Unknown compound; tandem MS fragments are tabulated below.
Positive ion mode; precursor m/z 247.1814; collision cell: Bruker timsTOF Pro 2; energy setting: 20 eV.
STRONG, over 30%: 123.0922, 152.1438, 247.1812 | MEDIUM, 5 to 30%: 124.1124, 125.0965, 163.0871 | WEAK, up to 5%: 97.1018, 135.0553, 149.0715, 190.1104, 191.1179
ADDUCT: [M+H]+
FORMULA: C15H22N2O
SMILES: CCN(C(=O)C1C(C)(C)C1(C)C)c1cccnc1
